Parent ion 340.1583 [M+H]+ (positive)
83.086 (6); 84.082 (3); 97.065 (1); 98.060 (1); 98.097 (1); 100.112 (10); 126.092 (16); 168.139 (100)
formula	C17H25NO4S
diagnostic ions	84.082 = tetrahydropyridinium (piperidine type)
smiles	O=S(C)(=O)c1ccc(OCCCC(=O)N2CCC(C)CC2)cc1
instrument	Bruker timsTOF Pro 2
collision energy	40 eV
ccs	188.8
